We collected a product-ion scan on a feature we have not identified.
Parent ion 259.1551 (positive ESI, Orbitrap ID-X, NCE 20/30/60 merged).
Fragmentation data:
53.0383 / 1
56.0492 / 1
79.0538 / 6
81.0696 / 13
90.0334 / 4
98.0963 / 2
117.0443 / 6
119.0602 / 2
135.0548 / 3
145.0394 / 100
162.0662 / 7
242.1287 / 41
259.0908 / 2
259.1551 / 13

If [M+H]+ is correct, the neutral compound is 259.1551 - 1.0073 = 258.1478 Da.
Tolerance 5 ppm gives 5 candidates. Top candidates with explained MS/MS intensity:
C14H26S2 +0.9 ppm, 11%
C14H18N4O -0.9 ppm, 100%
C6H20ClFN8 -2.0 ppm, 76%
C13H22O5 +4.3 ppm, 11%
The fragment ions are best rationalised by C14H18N4O (delta -0.9 ppm, RDBE 8).
Sub-formulas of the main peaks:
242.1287 C14H16N3O+, loss of ammonia (H3N)
162.0662 C8H8N3O+, loss of C6H11N
145.0394 C8H5N2O+, loss of C6H14N2
117.0443 C7H5N2+, loss of C7H14N2O
81.0696 C6H9+, loss of C8H10N4O
79.0538 C6H7+, loss of C8H12N4O
Annotated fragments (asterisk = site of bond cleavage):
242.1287 *C1CCC(NC(=O)c2cnn3ccccc23)CC1
162.0662 *NC(=O)c1cnn2ccccc12
145.0394 *C(=O)c1cnn2ccccc12
117.0443 *c1cnn2ccccc12
Output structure NC1CCC(NC(=O)c2cnn3ccccc23)CC1, formula C14H18N4O.
